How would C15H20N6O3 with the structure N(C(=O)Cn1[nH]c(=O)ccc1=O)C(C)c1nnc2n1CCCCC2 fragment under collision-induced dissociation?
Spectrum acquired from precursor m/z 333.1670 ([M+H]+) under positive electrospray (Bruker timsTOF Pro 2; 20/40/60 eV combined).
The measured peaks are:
above 30% of base peak at m/z 221.140 333.167 164.119 138.103.
5-30% at m/z 150.103 122.071 181.145 193.109 96.056 109.064 179.095 178.098.
